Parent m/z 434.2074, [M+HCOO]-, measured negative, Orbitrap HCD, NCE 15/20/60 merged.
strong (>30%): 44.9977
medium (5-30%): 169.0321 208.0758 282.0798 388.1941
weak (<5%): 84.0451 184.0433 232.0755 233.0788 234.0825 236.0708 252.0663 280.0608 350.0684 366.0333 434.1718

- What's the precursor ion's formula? C25H28N3O4-
- Provide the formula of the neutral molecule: C24H27N3O2
- Structure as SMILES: C1Cc2ccccc2N1C(C(=O)N1CCN(C(=O)C2CC2)CC1)c1ccccc1
